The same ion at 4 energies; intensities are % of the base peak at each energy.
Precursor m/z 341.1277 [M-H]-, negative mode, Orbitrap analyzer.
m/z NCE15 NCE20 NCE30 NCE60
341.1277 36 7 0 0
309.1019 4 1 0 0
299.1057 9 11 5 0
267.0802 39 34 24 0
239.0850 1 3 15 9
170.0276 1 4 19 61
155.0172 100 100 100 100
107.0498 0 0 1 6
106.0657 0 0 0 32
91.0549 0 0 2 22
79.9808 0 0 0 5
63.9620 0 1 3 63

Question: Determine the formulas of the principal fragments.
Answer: 170.0276 C7H8NO2S-, 155.0172 C7H7O2S-, 91.0549 C7H7-, 63.9620 O2S-
Question: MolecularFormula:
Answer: C14H22N4O4S
Question: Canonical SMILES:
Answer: COC(=O)C(CCCN=C(N)N)NS(=O)(=O)c1ccc(C)cc1
Question: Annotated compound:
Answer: Tame
